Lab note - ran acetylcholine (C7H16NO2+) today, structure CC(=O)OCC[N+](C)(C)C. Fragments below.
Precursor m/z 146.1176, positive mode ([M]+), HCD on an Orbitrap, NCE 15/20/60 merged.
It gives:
43.018 565
60.081 91
87.044 999
146.118 273
